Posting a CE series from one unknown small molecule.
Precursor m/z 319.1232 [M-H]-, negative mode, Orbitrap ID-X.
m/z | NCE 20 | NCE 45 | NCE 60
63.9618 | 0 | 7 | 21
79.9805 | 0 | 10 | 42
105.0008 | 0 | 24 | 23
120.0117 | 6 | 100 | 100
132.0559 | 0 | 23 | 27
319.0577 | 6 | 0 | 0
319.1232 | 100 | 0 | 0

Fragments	79.9805 H2NO2S-; 63.9618 O2S-
Formula	C15H20N4O2S
Smiles	Cc1ccc(C#N)c(N2CCCC(NS(=O)(=O)C3CC3)C2)n1
Name	N-[1-(3-cyano-6-methylpyridin-2-yl)piperidin-3-yl]cyclopropanesulfonamide
